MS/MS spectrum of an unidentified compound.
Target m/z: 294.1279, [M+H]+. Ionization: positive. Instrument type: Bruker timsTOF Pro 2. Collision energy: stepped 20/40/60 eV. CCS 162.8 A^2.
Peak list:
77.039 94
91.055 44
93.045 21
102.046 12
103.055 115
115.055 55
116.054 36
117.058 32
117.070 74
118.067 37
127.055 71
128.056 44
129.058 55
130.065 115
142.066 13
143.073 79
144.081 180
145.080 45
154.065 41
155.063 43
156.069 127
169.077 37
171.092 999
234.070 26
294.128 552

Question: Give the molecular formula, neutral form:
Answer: C14H19N3O2S
Question: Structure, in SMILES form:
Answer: CCCS(=O)(=O)NC(C)c1cccc(-n2cccn2)c1
Question: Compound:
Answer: N-{1-[3-(1H-pyrazol-1-yl)phenyl]ethyl}propane-1-sulfonamide
